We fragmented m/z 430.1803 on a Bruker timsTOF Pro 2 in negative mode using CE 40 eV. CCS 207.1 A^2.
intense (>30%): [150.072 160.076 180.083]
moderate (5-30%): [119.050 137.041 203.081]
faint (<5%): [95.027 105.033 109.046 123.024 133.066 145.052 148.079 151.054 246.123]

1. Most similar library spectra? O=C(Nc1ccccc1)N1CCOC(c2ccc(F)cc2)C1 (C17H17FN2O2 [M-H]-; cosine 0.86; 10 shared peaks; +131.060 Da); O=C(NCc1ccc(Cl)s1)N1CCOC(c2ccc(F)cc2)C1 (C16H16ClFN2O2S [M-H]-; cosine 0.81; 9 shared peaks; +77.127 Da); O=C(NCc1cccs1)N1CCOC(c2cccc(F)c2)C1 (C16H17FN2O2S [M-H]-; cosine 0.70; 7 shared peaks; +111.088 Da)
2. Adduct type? [M+HCOO]-
3. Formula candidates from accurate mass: C13H31N5O4S2 (+0.9 ppm), C21H24FN3O3 (+5.0 ppm), C11H28FN9OS2 (-5.5 ppm), C11H22F3N9O3 (+6.0 ppm); 71 CHNOPSFCl formulas within 10 ppm
4. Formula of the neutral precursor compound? C21H24FN3O3
5. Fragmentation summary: 180.083 C10H11FNO-; 160.076 C10H10NO-; 150.072 C9H9FN-; 137.041 C8H6FO-; 119.050 C8H7O-
6. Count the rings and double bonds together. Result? 11
7. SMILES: O=C(NCc1ccnc(OCC2CC2)c1)N1CCOC(c2ccc(F)cc2)C1
8. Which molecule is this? N-{[2-(cyclopropylmethoxy)pyridin-4-yl]methyl}-2-(4-fluorophenyl)morpholine-4-carboxamide
